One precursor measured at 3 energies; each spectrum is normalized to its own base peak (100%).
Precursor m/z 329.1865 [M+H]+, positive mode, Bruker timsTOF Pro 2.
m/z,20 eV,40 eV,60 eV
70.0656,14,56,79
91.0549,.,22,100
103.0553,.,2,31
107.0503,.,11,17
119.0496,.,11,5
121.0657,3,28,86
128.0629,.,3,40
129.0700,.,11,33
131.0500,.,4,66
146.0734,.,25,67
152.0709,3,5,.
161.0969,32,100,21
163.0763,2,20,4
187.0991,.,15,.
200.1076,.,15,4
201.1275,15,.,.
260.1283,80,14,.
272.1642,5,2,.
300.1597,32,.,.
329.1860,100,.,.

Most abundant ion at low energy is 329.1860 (C19H25N2O3+); at high energy it is 91.0549 (C7H7+).
{"fragments": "300.1597 C18H22NO3+; 260.1283 C15H18NO3+; 200.1076 C13H14NO+; 187.0991 C12H13NO+; 161.0969 C11H13O+; 146.0734 C10H10O+; 131.0500 C9H7O+; 129.0700 C10H9+", "formula": "C19H24N2O3", "smiles": "COc1cccc(C2CCCN2C(=O)C2CC(=O)N(C3CC3)C2)c1"}
